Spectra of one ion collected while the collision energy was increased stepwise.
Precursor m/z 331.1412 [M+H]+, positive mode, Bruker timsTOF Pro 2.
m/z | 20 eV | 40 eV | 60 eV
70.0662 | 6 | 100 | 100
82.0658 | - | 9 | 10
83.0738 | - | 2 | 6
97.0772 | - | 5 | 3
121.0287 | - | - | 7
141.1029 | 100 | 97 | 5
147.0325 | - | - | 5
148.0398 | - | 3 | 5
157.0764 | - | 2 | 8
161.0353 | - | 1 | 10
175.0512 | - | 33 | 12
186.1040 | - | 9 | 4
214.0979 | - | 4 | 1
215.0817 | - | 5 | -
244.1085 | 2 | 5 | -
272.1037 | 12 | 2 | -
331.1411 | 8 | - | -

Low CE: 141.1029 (C7H13N2O+) most intense. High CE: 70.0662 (C4H8N+) most intense.
- Major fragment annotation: 272.1037 C14H14N3O3+, 175.0512 C9H7N2O2+, 141.1029 C7H13N2O+, 82.0658 C5H8N+, 70.0662 C4H8N+
- Formula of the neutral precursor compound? C16H18N4O4
- Putative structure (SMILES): CNC(=O)C1CCCN1Cc1nc(-c2ccc3c(c2)OCO3)no1
